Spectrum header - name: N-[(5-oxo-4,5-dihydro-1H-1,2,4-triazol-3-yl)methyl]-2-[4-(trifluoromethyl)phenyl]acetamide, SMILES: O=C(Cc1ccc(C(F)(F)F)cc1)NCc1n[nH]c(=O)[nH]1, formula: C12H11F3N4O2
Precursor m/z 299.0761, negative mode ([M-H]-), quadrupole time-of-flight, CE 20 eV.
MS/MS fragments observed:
113.047, 999; 139.027, 100
299.077, 83; 185.022, 45
159.043, 31
